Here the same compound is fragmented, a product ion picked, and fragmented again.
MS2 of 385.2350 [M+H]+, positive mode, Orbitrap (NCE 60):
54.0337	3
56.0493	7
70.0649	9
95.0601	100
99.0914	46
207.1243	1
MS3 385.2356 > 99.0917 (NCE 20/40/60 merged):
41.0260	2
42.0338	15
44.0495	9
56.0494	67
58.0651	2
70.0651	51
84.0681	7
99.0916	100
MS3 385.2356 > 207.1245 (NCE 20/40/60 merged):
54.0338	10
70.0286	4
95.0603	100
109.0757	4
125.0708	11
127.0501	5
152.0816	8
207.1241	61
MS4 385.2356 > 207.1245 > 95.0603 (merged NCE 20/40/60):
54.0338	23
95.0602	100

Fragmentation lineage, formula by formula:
C20H29N6O2+ -(C15H18N4O2)-> C5H11N2+
C20H29N6O2+ -(C10H14N2O)-> C10H15N4O+ -(C5H8N2O)-> C5H7N2+
Molecular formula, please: C20H28N6O2
Elucidated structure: c1(NC(=O)C(C)C)ccc(NC(=O)N2CCN(Cc3nccn3C)CC2)cc1
